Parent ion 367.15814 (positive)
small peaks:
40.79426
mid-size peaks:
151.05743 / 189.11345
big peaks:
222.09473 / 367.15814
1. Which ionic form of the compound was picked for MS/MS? [M+H]+
2. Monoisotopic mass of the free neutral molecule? 366.1514
3. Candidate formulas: C18H24FN2O3P (0.0 ppm), C20H22N4OS (-1.6 ppm), C20H19FN4O2 (+4.5 ppm), C17H23FN4O2S (-4.7 ppm); 42 CHNOPSFCl formulas within 5 ppm
4. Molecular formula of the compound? C20H22N4OS
5. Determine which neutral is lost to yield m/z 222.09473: C8H7N3
6. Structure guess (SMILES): O=C(NCCn1cc(-c2cccnc2)cn1)C1(c2cccs2)CCCC1
7. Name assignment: N-{2-[4-(pyridin-3-yl)-1H-pyrazol-1-yl]ethyl}-1-(thiophen-2-yl)cyclopentane-1-carboxamide
8. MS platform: Orbitrap ID-X
9. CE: 20% (normalized)
